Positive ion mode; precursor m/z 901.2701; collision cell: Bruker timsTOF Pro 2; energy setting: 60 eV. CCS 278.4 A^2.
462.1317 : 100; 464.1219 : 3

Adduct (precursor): [2M+Na]+. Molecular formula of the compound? C19H25N3O7S.
